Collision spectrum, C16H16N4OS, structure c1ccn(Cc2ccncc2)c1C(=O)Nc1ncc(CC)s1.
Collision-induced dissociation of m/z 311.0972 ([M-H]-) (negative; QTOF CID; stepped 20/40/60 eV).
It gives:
311.0968  1000, 277.1096  597, 225.0786  461, 182.0718  167, 93.0456  59, 157.0778  58, 218.0760  57, 248.0706  41, 111.0028  30, 155.0640  28,
109.0399  24, 184.0888  21
Ion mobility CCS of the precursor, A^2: 259.3
